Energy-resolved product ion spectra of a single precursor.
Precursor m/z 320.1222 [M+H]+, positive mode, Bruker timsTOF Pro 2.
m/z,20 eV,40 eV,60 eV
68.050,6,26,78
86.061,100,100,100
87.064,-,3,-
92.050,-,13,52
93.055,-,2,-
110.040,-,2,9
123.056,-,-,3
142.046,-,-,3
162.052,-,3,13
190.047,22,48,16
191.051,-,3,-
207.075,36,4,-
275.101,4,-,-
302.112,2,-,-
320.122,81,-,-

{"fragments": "207.075 C8H10F3N2O+; 190.047 C8H7F3NO+; 162.052 C7H7F3N+; 92.050 C6H6N+; 86.061 C4H8NO+; 68.050 C4H6N+", "formula": "C13H16F3N3O3", "name": "4-hydroxy-N-{[2-(2,2,2-trifluoroethoxy)pyridin-3-yl]methyl}pyrrolidine-2-carboxamide", "smiles": "O=C(NCc1cccnc1OCC(F)(F)F)C1CC(O)CN1"}
